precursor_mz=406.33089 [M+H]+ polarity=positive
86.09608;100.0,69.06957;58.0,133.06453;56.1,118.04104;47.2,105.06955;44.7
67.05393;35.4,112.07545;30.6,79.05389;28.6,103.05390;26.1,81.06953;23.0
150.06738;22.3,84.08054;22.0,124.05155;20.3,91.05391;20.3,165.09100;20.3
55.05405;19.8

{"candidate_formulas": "C20H44ClN5O (+0.4 ppm), C23H45F2NS (-1.1 ppm), C25H43NO3 (-1.7 ppm), C18H43N7OS (-3.4 ppm), C21H39N7O (+4.9 ppm); 9 CHNOPSFCl formulas within 5 ppm", "formula": "C25H43NO3", "fragments": "133.06453 C9H9O+; 118.04104 C8H6O+; 105.06955 C8H9+; 86.09608 C5H12N+; 69.06957 C5H9+", "instrument": "Orbitrap ID-X", "collision_energy": "60% (normalized)"}
